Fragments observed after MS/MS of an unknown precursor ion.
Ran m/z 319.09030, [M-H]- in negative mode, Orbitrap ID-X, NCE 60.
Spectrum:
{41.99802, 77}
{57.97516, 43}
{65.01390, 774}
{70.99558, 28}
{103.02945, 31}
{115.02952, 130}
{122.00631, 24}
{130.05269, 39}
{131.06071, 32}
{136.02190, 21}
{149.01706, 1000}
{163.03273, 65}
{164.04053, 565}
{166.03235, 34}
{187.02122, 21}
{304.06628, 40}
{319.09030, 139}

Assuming [M-H]-, what neutral mass results? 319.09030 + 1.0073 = 320.0976 Da.
At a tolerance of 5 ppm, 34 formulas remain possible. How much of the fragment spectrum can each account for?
C9H14F2N8OS -1.1 ppm, 99%
C14H16F4N2S +1.7 ppm, 94%
C19H16N2OS -2.4 ppm, 100%
C11H18ClFN6S -3.3 ppm, 96%
Tie-break: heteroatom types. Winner C19H16N2OS (-2.4 ppm, RDBE 13); runner-up C9H14F2N8OS needs more element kinds.
Peak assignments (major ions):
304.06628 C18H12N2OS-, loss of a methyl radical (CH3)
166.03235 C8H8NOS-, loss of C11H7N
164.04053 C8H8N2S-, loss of C11H7O
163.03273 C8H7N2S-, loss of C11H8O
149.01706 C7H5N2S-, loss of C12H10O
41.99802 CNO-, loss of C18H15NS; cyanate
Record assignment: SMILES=c12ccccc1c(C(=O)Nc1sc(C)c(CC)c1C#N)ccc2; formula=C19H16N2OS
